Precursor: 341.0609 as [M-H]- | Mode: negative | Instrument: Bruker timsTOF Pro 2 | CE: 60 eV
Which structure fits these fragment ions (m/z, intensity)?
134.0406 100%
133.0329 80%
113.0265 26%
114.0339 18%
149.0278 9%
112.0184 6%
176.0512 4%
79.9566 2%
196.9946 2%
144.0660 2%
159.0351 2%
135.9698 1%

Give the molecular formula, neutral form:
C14H15FN2O5S
Resolved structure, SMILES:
C1CN(S(=O)(=O)c2c[nH]c3cccc(F)c23)C(CC(=O)O)CO1
